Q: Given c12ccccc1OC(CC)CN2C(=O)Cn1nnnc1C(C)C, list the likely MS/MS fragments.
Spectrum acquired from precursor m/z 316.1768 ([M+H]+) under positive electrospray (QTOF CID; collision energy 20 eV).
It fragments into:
316.1772 (100), 273.1600 (35), 162.0554 (29), 204.1023 (26), 150.0553 (25), 165.0663 (14), 162.0919 (14), 176.1074 (8), 190.0866 (8), 218.1290 (6), 164.1076 (6), 247.1199 (6), 202.0864 (5), 134.0605 (5)
Collision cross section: 178.4
